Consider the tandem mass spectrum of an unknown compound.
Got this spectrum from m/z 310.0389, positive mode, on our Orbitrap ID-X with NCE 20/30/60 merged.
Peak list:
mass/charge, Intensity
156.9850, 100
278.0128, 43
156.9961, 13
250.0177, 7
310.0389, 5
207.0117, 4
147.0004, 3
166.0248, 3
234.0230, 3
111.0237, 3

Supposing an [M+H]+ ion, M works out to 310.0389 - 1.0073 = 309.0316 Da.
formula_candidates=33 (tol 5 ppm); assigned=C13H9ClFN3O3; error=-0.1 ppm; rdbe=10
MS2 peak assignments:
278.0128 C12H6ClFN3O2+, loss of methanol (CH4O)
250.0177 C11H6ClFN3O+, loss of C2H4O2
156.9850 C7H3ClFO+, loss of C6H7N3O2
Portions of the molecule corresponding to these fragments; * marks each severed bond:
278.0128 *C(=O)c1nccnc1NC(=O)c1cc(Cl)ccc1F
250.0177 *c1nccnc1NC(=O)c1cc(Cl)ccc1F
156.9850 *C(=O)c1cc(Cl)ccc1F
The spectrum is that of methyl 3-(5-chloro-2-fluorobenzamido)pyrazine-2-carboxylate, C13H9ClFN3O3, SMILES n1ccnc(NC(=O)c2cc(Cl)ccc2F)c1C(=O)OC.
